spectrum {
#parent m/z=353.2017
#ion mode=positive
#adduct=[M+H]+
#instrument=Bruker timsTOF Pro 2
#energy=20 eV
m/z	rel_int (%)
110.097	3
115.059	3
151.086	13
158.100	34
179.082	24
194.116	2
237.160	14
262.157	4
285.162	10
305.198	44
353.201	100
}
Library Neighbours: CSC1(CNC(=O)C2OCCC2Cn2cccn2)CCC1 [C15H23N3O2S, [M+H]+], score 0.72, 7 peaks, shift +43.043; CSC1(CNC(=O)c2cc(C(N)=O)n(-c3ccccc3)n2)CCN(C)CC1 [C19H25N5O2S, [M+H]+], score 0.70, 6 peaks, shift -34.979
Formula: C17H28N4O2S
Fragments: 305.198 C16H25N4O2+; 285.162 C14H25N2O2S+; 237.160 C13H21N2O2+; 179.082 C9H11N2O2+; 158.100 C8H16NS+; 151.086 C8H11N2O+
Smiles: CSC1(CNC(=O)C2OCCC2Cn2cccn2)CCN(C)CC1
